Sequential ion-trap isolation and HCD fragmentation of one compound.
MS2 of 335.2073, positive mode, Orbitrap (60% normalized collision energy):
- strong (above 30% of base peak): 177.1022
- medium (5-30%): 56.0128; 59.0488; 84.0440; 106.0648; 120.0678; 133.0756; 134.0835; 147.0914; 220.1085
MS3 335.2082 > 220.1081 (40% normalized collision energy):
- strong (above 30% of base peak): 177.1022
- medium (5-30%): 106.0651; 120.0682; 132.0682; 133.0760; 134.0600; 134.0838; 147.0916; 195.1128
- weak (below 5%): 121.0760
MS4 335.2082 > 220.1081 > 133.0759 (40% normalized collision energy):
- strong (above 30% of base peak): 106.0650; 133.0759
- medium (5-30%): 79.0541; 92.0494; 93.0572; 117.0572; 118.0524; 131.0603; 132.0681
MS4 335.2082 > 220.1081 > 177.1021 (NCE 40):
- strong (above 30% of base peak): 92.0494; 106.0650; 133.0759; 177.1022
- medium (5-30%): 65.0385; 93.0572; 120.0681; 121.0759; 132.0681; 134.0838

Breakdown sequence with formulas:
C17H27N4O3+ -(C6H13NO)-> C11H14N3O2+ -(C3H5NO2)-> C8H9N2+
C17H27N4O3+ -(C6H13NO)-> C11H14N3O2+ -(CHNO)-> C10H13N2O+
Question: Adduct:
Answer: [M+H]+
Question: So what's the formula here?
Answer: C17H26N4O3
Question: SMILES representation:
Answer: CC1CN(C(=O)NCc2cccc(N3CCOCC3)n2)C(C)CO1
